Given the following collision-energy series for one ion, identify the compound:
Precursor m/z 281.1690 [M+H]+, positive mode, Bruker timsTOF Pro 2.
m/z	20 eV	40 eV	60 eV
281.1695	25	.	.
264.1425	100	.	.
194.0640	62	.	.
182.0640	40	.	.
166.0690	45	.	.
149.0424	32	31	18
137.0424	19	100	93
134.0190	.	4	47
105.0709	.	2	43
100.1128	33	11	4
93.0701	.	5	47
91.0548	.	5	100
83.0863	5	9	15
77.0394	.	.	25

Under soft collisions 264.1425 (C15H22NOS+) leads; under hard collisions 91.0548 (C7H7+) leads.
{"fragments": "264.1425 C15H22NOS+; 182.0640 C9H12NOS+; 149.0424 C9H9S+; 137.0424 C8H9S+; 134.0190 C8H6S+; 100.1128 C6H14N+; 93.0701 C7H9+; 91.0548 C7H7+", "formula": "C15H24N2OS", "smiles": "Cc1ccccc1SCC(=O)NC(C)(CN)C(C)C"}
